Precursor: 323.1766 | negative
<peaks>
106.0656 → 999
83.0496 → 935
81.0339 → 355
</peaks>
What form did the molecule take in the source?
[M-H]-
Candidate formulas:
C20H24N2O2 (+0.3 ppm), C12H28N4O4S (+2.3 ppm), C15H27F3N2S (-2.6 ppm), C15H24F4N2O (+4.3 ppm); 13 CHNOPSFCl formulas within 5 ppm
Top-ranked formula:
C20H24N2O2
Assigned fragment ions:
106.0656 C7H8N-; 83.0496 C5H7O-; 81.0339 C5H5O-
Groups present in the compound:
amide; benzene ring
Structural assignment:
Cc1cccc(NC(=O)CCCCC(=O)Nc2cccc(C)c2)c1
Which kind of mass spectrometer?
Orbitrap ID-X
Which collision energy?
60% (normalized)
